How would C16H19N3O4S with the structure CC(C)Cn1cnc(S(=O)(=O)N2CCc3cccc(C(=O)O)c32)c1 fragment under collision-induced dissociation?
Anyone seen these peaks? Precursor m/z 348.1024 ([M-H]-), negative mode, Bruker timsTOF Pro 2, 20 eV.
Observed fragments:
Peak m/z  height
187.055   25
240.151   9
304.113   100
348.103   9
CCS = 178.6
